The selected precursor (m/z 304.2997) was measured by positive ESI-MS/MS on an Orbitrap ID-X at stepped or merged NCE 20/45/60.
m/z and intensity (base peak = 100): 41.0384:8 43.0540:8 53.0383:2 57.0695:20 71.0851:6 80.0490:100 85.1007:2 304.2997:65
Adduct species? [M]+. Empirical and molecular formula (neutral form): C21H38N+. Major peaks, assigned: 80.0490 C5H6N+, 57.0695 C4H9+, 41.0384 C3H5+. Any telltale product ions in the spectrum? 57.0695 = butyl cation. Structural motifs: pyridine, long alkyl chain. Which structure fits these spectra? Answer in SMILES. CCCCCCCCCCCCCCCC[n+]1ccccc1. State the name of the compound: Cetylpyridinium.
